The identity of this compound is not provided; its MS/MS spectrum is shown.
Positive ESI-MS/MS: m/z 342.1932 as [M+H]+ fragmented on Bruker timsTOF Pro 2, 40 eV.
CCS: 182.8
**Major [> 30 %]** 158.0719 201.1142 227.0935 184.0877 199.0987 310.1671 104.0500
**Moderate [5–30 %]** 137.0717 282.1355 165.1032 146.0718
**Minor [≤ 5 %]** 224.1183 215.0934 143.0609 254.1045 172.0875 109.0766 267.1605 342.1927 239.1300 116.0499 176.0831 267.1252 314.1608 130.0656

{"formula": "C18H23N5O2", "groups": "methoxy; urea; benzene ring", "name": "N-[(1-methoxycyclobutyl)methyl]-3-phenyl-5H,6H,7H,8H-[1,2,4]triazolo[4,3-a]pyrazine-7-carboxamide", "smiles": "c1ccccc1-c1nnc2n1CCN(C(=O)NCC1(OC)CCC1)C2"}
